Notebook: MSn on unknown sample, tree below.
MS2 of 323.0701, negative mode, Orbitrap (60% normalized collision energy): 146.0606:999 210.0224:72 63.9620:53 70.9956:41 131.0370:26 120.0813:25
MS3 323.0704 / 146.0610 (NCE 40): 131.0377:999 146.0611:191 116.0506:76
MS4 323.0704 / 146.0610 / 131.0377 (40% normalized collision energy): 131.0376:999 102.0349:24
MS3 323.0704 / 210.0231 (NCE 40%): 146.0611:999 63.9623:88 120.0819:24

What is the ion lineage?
C14H15N2O5S-, minus C5H7NO4S gives C9H8NO-, minus CH3 gives C8H5NO-
C14H15N2O5S-, minus C5H7NO2 gives C9H8NO3S-
Adduct	[M-H]-
Formula	C14H16N2O5S
Smiles	CN1C(=O)Cc2cc(S(=O)(=O)N3CCCC3C(=O)O)ccc21
